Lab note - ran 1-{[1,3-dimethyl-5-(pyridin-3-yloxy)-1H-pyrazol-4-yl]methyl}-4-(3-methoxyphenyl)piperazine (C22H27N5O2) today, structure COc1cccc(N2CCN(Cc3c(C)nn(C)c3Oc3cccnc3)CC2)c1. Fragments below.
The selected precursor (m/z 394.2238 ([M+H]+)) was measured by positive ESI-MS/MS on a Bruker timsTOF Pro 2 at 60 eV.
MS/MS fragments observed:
mzs = [78.0344,117.0579,118.0656,120.0452,123.0561,125.0715,130.0661,131.0736,132.0453,133.0528,145.0769,158.0628,159.0680,161.0720,174.1030,175.0879,186.0673,187.0745,202.0989];
intensities = [38,10,7,20,8,12,100,69,7,15,12,25,22,14,15,39,9,9,33];
ann = ["C5H4N+","C8H7N+","C8H8N+","C7H6NO+","C6H7N2O+","C6H9N2O+","C9H8N+","C9H9N+","C8H6NO+","","C9H9N2+","C10H8NO+","","C9H9N2O+","C10H12N3+","C10H11N2O+","C10H8N3O+","","C11H12N3O+"]
CCS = 197.3
